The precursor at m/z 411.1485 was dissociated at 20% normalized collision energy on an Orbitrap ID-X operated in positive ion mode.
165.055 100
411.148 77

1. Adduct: [M+H]+
2. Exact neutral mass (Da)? 410.1413
3. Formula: C21H22N4O3S
4. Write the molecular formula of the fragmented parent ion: C21H23N4O3S+
5. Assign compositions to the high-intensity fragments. 165.055 C9H9O3+
6. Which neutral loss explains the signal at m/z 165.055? C12H14N4S
7. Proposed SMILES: COc1cccc(C(=O)N2CCN(c3ccc(-c4cccs4)nn3)CC2)c1OC
